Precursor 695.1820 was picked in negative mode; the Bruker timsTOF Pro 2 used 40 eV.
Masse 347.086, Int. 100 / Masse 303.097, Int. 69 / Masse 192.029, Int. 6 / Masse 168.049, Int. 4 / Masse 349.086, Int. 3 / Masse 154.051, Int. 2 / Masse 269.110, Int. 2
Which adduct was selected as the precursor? [2M-H]-. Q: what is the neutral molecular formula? C17H17FN2O3S. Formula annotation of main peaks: 192.029 C10H7FNS-. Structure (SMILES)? C1CCN(C(=O)c2cnc(Cc3ccc(F)cc3)s2)C(C(=O)O)C1. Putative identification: (2R)-1-{2-[(4-fluorophenyl)methyl]-1,3-thiazole-5-carbonyl}piperidine-2-carboxylic acid.
